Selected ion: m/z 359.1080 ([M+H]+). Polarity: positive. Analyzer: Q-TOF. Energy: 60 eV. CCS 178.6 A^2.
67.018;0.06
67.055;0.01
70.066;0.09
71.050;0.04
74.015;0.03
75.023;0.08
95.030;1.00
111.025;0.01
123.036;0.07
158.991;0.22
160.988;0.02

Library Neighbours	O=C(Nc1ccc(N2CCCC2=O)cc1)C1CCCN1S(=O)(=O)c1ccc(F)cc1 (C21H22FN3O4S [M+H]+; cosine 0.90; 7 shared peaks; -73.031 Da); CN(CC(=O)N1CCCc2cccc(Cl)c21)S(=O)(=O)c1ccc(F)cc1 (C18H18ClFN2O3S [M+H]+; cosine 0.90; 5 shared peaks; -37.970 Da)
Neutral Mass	358.0999
Formula	C15H19FN2O5S
Groups	carboxylic acid, amide, sulfonamide, benzene ring, aryl fluoride
Smiles	CC(NS(=O)(=O)c1ccc(F)cc1)C(=O)NC1(CC(=O)O)CCC1
Name	2-{1-[2-(4-fluorobenzenesulfonamido)propanamido]cyclobutyl}acetic acid
